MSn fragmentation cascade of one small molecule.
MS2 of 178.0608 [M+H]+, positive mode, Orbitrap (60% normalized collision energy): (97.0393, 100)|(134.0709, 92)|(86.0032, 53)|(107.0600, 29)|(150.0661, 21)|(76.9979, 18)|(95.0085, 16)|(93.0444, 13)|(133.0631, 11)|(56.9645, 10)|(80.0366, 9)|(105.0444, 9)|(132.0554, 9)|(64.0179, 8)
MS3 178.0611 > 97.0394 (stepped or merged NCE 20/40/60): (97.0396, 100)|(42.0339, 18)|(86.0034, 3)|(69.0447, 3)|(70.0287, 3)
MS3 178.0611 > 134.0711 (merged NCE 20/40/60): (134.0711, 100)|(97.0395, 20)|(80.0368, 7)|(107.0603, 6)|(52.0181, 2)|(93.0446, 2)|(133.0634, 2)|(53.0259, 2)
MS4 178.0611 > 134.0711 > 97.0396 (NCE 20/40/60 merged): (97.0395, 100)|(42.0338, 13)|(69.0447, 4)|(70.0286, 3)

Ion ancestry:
C8H8N3O2+ -(CO2)-> C7H8N3+
Molecular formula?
C8H7N3O2
Structural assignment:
Cc1nc2ncccn2c1C(=O)O
